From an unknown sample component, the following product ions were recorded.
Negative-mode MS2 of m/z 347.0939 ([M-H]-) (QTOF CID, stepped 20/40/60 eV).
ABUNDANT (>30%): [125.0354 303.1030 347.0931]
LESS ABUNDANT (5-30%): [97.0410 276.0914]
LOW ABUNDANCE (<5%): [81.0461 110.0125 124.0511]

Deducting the [M-H]- adduct from the precursor gives 347.0939 + 1.0073 = 348.1012 Da.
Accurate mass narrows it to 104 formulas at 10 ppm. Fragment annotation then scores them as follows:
C9H11F3N10O2 -1.9 ppm, 100%
C14H16N6O3S +2.1 ppm, 100%
C11H14F6N4O2 -2.6 ppm, 100%
C19H13FN4O2 -3.1 ppm, 100%
C16H17ClN4O3 +6.5 ppm, 100%
The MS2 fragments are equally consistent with C16H17ClN4O3 and with C9H11F3N10O2; C16H17ClN4O3 is the formula (+6.5 ppm, RDBE 10).
Working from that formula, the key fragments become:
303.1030 C15H16ClN4O-, loss of carbon dioxide (CO2)
125.0354 C5H5N2O2-, loss of C11H11ClN2O
97.0410 C4H5N2O-, loss of C12H11ClN2O2
81.0461 C4H5N2-, loss of C12H11ClN2O3
Assign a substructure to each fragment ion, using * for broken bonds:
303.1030 *c1cc(C(=O)NC2CCN(c3cccc(Cl)c3)C2)n(C)n1
125.0354 *c1cc(C(=O)O)nn1C
81.0461 *c1cc(*)n(C)n1
So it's Cn1nc(C(=O)O)cc1C(=O)NC1CCN(c2cccc(Cl)c2)C1, which fits C16H17ClN4O3.
